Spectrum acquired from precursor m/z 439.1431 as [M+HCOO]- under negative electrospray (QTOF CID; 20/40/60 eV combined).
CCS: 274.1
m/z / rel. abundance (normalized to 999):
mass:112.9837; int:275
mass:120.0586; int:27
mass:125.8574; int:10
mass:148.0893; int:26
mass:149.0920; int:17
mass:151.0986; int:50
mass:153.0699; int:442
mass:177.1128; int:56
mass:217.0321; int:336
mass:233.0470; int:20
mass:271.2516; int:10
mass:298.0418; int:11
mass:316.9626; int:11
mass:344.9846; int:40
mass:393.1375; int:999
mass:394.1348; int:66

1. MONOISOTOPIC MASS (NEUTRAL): 394.1463
2. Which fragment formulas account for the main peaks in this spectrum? 393.1375 C21H21N4O2S-, 217.0321 C12H9O2S-, 151.0986 C7H11N4-
3. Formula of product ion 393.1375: C21H21N4O2S-
4. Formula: C21H22N4O2S
5. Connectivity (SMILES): O=S(=O)(c1ccccc1-c1ccccc1)N1CCC(Nc2cccnn2)CC1
